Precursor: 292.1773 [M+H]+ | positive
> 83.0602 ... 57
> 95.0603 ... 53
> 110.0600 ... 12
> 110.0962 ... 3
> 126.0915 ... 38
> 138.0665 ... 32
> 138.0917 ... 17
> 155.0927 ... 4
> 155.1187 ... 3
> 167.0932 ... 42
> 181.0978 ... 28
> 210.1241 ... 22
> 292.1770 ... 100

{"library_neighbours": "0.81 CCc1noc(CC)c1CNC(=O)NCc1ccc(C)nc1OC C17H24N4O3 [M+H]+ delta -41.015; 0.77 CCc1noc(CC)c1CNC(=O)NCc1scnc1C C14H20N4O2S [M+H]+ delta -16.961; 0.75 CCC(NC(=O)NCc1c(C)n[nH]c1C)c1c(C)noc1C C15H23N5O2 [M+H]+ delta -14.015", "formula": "C14H21N5O2", "fragments": "210.1241 C10H16N3O2+; 181.0978 C9H13N2O2+; 167.0932 C7H11N4O+; 138.0917 C8H12NO+; 138.0665 C6H8N3O+; 126.0915 C7H12NO+; 95.0603 C5H7N2+; 83.0602 C4H7N2+", "groups": "urea, pyrazole", "smiles": "n1oc(CC)c(CNC(=O)NCc2cnn(C)c2)c1CC", "instrument": "Bruker timsTOF Pro 2", "collision_energy": "20 eV", "ccs": "163.6"}
